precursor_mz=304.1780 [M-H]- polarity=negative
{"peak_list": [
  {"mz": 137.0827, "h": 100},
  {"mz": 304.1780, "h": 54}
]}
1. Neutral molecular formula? C15H23N5O2
2. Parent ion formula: C15H22N5O2-
3. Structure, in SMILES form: C1CCCC(NC(C)=O)(C(=O)N2CCC(c3ncn[nH]3)C2)C1
4. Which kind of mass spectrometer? Orbitrap ID-X
5. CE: NCE 20%
